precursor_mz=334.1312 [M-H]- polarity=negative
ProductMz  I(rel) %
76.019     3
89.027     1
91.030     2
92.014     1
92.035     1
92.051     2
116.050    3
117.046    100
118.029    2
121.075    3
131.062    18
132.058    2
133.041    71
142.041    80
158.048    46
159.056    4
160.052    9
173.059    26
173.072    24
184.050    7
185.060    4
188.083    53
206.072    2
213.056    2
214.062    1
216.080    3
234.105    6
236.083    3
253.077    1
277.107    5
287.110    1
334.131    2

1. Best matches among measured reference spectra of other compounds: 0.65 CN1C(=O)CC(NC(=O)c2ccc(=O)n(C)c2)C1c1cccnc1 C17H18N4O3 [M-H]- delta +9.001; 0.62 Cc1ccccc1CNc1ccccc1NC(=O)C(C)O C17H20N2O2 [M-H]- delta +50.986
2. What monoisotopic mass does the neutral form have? 335.1382
3. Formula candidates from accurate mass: C18H17N5O2 (+0.8 ppm), C17H21NO6 (+4.7 ppm), C11H22FN7S2 (+6.8 ppm), C9H24F2N5O2PS (+8.5 ppm); 48 CHNOPSFCl formulas within 10 ppm
4. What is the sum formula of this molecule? C18H17N5O2
5. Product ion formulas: 188.083 C10H10N3O-; 173.072 C10H9N2O-; 142.041 C8H4N3-; 133.041 C7H5N2O-; 117.046 C7H5N2-
6. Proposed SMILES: Cc1nc(C(=O)NC2CC(=O)N(C)C2c2cccnc2)ccc1C#N
7. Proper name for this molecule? 5-cyano-6-methyl-N-[(2S,3R)-1-methyl-5-oxo-2-(pyridin-3-yl)pyrrolidin-3-yl]pyridine-2-carboxamide
8. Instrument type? Bruker timsTOF Pro 2
9. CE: 40 eV
10. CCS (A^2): 185.9
